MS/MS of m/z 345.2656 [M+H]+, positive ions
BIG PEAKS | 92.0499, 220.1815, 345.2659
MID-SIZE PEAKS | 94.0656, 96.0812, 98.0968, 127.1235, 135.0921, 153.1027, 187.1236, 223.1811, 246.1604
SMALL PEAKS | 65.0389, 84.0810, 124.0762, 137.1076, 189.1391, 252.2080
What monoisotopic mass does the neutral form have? 344.2576
Formulas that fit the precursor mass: C20H32N4O (+2.1 ppm), C10H30F2N10O (+3.2 ppm), C20H40S2 (+3.4 ppm); 11 CHNOPSFCl formulas within 10 ppm
Which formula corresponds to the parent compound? C20H32N4O
Index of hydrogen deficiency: 7
Compound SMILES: CN(Cc1cccnc1)CC1CCCN(C(=O)NCC2CCCC2)C1
Instrument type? Bruker timsTOF Pro 2
Energy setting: 20/40/60 eV combined
Collision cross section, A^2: 187.0
